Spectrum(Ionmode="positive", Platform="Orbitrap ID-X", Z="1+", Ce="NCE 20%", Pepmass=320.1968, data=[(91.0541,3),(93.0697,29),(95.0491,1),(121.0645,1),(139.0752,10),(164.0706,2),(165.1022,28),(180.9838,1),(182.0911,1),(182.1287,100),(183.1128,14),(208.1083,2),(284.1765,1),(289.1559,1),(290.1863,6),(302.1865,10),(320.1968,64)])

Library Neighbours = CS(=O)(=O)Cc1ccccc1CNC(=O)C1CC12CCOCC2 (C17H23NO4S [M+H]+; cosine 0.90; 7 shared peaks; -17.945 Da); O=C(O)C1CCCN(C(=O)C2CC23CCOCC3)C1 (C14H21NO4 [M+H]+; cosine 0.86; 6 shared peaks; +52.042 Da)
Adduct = [M+H]+
Candidate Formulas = C17H25N3O3 (-0.2 ppm), C15H27F2N3S (+0.5 ppm), C10H25N9OS (-2.4 ppm), C12H26ClN7O (+2.5 ppm), C14H26FN3O4 (-3.8 ppm); 8 CHNOPSFCl formulas within 5 ppm
Formula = C17H25N3O3
Fragments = 182.1287 C9H16N3O+; 165.1022 C9H13N2O+; 93.0697 C7H9+
Smiles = CCc1n[nH]c(=O)c(CNC(=O)C2CC23CCOCC3)c1CC
